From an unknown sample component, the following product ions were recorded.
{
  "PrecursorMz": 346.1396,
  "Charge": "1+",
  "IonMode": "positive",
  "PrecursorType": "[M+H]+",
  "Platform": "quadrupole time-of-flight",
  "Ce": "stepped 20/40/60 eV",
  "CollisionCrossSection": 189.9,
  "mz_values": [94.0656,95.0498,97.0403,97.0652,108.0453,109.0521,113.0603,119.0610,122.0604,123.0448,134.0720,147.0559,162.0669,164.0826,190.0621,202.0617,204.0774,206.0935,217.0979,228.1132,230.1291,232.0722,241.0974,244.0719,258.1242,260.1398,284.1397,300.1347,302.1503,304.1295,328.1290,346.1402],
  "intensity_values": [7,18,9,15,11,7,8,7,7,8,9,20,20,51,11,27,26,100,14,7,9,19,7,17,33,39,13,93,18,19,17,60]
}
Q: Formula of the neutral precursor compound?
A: C17H19N3O5
Q: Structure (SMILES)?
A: Cc1nc(COc2ccc(NC(=O)C3(C(=O)O)CC3(C)C)cc2)no1
